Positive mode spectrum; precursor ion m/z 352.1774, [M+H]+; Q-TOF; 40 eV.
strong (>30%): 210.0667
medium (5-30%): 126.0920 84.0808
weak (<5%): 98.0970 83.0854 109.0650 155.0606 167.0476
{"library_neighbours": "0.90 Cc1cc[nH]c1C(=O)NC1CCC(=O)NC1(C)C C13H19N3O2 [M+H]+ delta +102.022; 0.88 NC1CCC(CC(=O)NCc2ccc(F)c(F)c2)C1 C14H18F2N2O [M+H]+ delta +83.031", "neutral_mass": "351.1695", "candidate_formulas": "C14H24F3N5S (-0.9 ppm), C19H21N5O2 (+1.7 ppm), C11H25F4N5OS (-4.2 ppm), C16H27F2NO3S (+6.1 ppm), C12H26N5O5P (+8.5 ppm); 41 CHNOPSFCl formulas within 10 ppm", "formula": "C19H21N5O2", "fragments": "210.0667 C12H8N3O+, 126.0920 C7H12NO+, 98.0970 C6H12N+, 84.0808 C5H10N+", "smiles": "Cc1cc(C(=O)NC2CCC(=O)NC2(C)C)nn1-c1cccc(C#N)c1"}
